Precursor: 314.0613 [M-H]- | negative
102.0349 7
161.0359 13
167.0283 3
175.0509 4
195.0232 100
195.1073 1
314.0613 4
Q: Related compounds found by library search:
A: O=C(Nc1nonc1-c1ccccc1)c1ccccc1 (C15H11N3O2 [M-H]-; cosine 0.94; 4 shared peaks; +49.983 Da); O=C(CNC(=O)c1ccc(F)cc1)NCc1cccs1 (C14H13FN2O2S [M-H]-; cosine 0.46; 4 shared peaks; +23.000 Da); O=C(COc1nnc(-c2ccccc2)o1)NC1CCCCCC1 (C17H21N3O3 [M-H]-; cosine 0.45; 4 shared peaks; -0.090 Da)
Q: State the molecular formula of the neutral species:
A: C15H13N3O3S
Q: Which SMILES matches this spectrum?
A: O=C(Cn1c(-c2ccccc2)noc1=O)NCc1cccs1
Q: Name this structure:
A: 2-(5-oxo-3-phenyl-4,5-dihydro-1,2,4-oxadiazol-4-yl)-N-[(thiophen-2-yl)methyl]acetamide
Q: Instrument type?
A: Bruker timsTOF Pro 2
Q: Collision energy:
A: 20 eV
Q: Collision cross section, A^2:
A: 168.7
